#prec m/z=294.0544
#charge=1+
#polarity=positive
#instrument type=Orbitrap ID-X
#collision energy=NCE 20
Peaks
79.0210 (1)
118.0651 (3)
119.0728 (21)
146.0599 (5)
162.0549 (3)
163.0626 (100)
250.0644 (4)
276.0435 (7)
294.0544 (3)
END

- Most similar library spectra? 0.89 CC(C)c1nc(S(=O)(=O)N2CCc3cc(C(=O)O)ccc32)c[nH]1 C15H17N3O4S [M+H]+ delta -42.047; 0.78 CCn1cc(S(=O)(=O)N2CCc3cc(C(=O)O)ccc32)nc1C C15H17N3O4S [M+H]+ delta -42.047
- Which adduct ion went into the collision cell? [M+H]+
- Molecular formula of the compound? C12H11N3O4S
- Formula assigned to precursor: C12H12N3O4S+
- Product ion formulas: 276.0435 C12H10N3O3S+; 250.0644 C11H12N3O2S+; 163.0626 C9H9NO2+; 146.0599 C9H8NO+; 119.0728 C8H9N+
- Which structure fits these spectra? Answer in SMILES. O=C(O)c1ccc2c(c1)CCN2S(=O)(=O)c1cnc[nH]1
